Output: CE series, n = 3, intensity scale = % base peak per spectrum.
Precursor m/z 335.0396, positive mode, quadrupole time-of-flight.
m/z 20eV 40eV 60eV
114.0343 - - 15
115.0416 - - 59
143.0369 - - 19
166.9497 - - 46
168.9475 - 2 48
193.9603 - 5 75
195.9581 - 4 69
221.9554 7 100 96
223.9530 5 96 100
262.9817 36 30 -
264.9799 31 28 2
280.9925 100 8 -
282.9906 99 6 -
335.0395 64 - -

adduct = [M+H]+
fragments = 280.9925 C11H10BrN2O2+, 262.9817 C11H8BrN2O+, 221.9554 C9H5BrNO+, 193.9603 C8H5BrN+, 143.0369 C9H5NO+, 115.0416 C8H5N+, 114.0343 C8H4N+
formula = C15H15BrN2O2
smiles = CN(CC1CC1)C(=O)c1cc(=O)c2cc(Br)ccc2[nH]1
